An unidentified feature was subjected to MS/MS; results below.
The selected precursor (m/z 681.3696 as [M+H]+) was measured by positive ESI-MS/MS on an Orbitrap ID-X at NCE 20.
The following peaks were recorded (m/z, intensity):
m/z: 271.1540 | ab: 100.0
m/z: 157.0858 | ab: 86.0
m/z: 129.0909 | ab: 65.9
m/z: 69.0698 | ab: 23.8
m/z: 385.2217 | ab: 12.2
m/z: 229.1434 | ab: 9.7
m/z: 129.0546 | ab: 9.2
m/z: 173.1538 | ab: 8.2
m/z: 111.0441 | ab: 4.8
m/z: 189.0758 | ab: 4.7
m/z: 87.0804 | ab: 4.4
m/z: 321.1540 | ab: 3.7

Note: [M+H]+ assumed; M = 681.3696 - 1.0073 = 680.3623 Da.
Even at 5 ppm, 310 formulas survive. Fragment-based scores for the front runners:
C28H53ClN8O9 -0.1 ppm, 100%
C27H53N8O10P +0.1 ppm, 100%
C32H56O15 +0.6 ppm, 100%
Result: C32H56O15 (+0.6 ppm, RDBE 5). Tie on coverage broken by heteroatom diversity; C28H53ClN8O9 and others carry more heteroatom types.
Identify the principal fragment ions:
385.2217 C20H33O7+, loss of C12H24O8
271.1540 C14H23O5+, loss of C18H34O10
229.1434 C12H21O4+, loss of C20H36O11
173.1538 C10H21O2+, loss of C22H36O13
157.0858 C8H13O3+, loss of C24H44O12
129.0909 C7H13O2+, loss of C25H44O13
129.0546 C6H9O3+, loss of C26H48O12
111.0441 C6H7O2+, loss of C26H50O13
69.0698 C5H9+, loss of C27H48O15
The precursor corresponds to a C32H56O15 species with structure CCC(C)C(OC(C)=O)C(=O)OC(C(=O)OC(C(=O)OC(C(=O)OCC(O)C(O)C(O)C(O)CO)C(C)CC)C(C)CC)C(C)CC.
What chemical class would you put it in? Organic acids and derivatives > Peptidomimetics > Depsipeptides
